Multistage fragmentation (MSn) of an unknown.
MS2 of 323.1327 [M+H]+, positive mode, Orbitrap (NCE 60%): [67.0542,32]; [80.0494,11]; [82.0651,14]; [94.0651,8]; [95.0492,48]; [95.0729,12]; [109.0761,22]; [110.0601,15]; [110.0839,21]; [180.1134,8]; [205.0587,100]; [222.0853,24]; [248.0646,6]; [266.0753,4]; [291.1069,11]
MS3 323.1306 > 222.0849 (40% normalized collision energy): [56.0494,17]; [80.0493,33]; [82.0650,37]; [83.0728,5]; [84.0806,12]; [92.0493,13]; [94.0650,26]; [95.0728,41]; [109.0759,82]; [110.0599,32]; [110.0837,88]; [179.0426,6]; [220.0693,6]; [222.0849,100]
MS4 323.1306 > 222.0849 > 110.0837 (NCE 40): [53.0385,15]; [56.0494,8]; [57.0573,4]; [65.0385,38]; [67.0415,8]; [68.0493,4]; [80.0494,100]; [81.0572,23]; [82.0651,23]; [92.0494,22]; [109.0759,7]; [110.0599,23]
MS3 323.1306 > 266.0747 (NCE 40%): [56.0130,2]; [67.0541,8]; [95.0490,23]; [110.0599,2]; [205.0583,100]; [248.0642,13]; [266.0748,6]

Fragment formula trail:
C12H18F3N4O3+ -(C4H7NO2)-> C8H11F3N3O+ -(C2HF3NO)-> C6H10N2+
FORMULA	C12H17F3N4O3
SMILES	COCCNC(=O)N1CCC(c2nnc(C(F)(F)F)o2)CC1
